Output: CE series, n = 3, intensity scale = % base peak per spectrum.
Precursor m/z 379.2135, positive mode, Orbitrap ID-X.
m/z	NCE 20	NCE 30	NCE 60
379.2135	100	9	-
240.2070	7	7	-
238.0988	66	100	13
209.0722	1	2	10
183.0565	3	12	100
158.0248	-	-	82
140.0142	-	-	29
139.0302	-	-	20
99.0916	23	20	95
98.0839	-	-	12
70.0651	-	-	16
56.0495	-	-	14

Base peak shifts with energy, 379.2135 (C19H28FN4O3+) first, then 183.0565 (C8H8FN2O2+) at the top of the ramp.
1. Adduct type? [M+H]+
2. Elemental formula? C19H27FN4O3
3. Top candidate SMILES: CC1CCC(NC(=O)CN2CCN(C(=O)c3cc(F)c[nH]c3=O)CC2)CC1
4. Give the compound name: 2-[4-(5-fluoro-2-hydroxypyridine-3-carbonyl)piperazin-1-yl]-N-(4-methylcyclohexyl)acetamide
